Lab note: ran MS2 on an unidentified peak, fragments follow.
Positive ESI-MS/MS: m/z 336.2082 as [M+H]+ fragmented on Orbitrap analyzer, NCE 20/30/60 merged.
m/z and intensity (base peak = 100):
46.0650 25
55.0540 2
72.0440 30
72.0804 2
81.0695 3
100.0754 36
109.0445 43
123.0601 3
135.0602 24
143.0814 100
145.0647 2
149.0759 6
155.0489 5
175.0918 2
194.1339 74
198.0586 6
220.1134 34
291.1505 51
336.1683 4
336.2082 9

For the [M+H]+ case the neutral comes to 336.2082 - 1.0073 = 335.2009 Da.
Candidates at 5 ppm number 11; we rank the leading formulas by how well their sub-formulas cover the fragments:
C18H26FN3O2 +0.1 ppm, 98%
C11H23F2N9O +4.7 ppm, 57%
C15H27F2N3O3 -3.4 ppm, 56%
C8H24F3N9O2 +1.2 ppm, 42%
Assigning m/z 143.0814 as C6H11N2O2+ works for C18H26FN3O2; the same peak has no subformula in C11H23F2N9O.
C18H26FN3O2 is favoured by the fragmentation data (+0.1 ppm; RDBE 7).
Consistent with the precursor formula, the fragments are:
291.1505 C16H20FN2O2+, loss of dimethylamine or ethylamine (C2H7N)
220.1134 C13H15FNO+, loss of C5H12N2O
194.1339 C12H17FN+, loss of C6H10N2O2
143.0814 C6H11N2O2+, loss of C12H16FN
109.0445 C7H6F+, loss of C11H21N3O2; fluorobenzyl
100.0754 C5H10NO+, loss of C13H17FN2O
72.0440 C3H6NO+, loss of C15H21FN2O
Identified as CN(C)C(=O)CCNC(=O)N1CCC(Cc2cccc(F)c2)CC1 (molecular formula C18H26FN3O2).
